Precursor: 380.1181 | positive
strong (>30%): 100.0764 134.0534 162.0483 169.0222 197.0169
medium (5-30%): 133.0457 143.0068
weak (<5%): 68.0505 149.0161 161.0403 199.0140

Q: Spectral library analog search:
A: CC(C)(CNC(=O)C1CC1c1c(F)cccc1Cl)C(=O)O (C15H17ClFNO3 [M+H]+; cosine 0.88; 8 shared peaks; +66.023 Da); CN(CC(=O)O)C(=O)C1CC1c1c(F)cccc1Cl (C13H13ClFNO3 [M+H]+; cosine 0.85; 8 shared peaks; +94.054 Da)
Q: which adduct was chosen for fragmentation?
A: [M+H]+
Q: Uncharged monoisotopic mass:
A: 379.1099
Q: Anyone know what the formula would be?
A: C18H19ClFN3O3
Q: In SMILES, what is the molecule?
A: Cc1nnc(C2CC(OC)CN2C(=O)C2CC2c2c(F)cccc2Cl)o1
Q: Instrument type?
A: Bruker timsTOF Pro 2
Q: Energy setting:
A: 40 eV
Q: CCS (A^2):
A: 183.1
